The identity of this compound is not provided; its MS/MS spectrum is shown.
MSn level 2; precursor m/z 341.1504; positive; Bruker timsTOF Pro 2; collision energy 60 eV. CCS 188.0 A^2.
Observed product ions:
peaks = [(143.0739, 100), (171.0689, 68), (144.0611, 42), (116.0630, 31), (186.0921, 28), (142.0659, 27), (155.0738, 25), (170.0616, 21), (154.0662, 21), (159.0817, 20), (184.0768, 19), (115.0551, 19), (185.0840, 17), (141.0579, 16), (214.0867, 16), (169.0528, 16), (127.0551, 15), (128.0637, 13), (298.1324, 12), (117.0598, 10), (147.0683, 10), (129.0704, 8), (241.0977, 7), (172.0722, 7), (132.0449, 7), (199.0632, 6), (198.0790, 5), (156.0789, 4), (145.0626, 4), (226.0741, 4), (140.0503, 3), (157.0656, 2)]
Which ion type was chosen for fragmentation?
[M+H]+
Deduce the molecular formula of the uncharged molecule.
C19H20N2O4
Deduced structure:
COc1ccc(-c2cncc(C(=O)N3CCC(C)(C(=O)O)C3)c2)cc1
